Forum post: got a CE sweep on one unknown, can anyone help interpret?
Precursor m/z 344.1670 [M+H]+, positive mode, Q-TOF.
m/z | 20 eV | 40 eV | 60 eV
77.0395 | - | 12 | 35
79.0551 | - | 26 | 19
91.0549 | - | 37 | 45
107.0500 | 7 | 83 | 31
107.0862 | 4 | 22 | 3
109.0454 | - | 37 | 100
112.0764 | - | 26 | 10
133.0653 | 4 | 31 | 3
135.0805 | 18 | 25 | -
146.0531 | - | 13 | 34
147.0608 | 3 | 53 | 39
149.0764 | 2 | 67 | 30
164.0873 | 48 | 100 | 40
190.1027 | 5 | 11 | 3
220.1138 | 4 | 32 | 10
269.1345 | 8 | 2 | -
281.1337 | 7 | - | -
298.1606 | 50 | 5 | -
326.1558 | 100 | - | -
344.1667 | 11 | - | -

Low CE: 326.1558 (C20H21FNO2+) most intense. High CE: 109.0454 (C7H6F+) most intense.
Fragmentation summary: 326.1558 C20H21FNO2+; 298.1606 C19H21FNO+; 220.1138 C13H15FNO+; 190.1027 C12H13FN+; 164.0873 C10H11FN+; 149.0764 C10H10F+; 147.0608 C10H8F+; 146.0531 C10H7F+
Elemental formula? C20H22FNO3
Can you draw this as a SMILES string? CC(Oc1cccc(CO)c1)C(=O)N1CCCC1c1cccc(F)c1
